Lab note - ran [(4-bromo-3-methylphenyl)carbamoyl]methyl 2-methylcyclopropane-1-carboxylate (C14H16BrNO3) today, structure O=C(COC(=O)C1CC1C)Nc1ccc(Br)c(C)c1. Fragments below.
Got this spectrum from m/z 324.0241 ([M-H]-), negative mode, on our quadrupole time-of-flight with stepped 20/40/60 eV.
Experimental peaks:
- S (>30%): 99.046 [C5H7O2-]
- M (5-30%): 241.982 [C9H9BrNO2-] / 266.019 [C12H13BrNO-] / 324.024 [C14H15BrNO3-]
- W (<5%): 78.919 [Br-] / 183.977 [C7H7BrN-]
Collision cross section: 172.7
